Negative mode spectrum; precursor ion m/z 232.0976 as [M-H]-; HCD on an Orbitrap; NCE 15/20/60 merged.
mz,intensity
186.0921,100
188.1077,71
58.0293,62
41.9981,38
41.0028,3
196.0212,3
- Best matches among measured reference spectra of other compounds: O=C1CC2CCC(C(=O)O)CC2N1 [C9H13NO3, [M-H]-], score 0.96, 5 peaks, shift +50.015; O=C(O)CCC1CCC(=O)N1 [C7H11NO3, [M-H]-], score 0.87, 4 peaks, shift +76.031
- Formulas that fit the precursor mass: C13H15NO3 (-1.4 ppm), C8H16ClN5O (+2.3 ppm), C8H15F4NO2 (+4.2 ppm); 6 CHNOPSFCl formulas within 5 ppm
- Deduce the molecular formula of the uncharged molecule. C13H15NO3
- Identify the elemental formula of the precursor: C13H14NO3-
- MS2 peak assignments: 188.1077 C12H14NO-, 186.0921 C12H12NO-, 58.0293 C2H4NO-
- Unsaturation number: 7
- Detected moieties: carboxylic acid, amide, benzene ring
- Suggested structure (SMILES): c1cccc2c1C(NC(C)=O)(C(=O)O)CCC2
